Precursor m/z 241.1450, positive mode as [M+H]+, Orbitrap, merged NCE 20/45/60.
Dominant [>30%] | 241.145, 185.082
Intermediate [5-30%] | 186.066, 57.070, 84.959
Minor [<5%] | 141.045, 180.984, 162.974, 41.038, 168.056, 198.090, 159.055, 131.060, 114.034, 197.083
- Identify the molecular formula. C14H16N4
- Best-matching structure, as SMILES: CC(C)Cn1cnc2c(N)nc3ccccc3c21
- Compound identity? Imiquimod
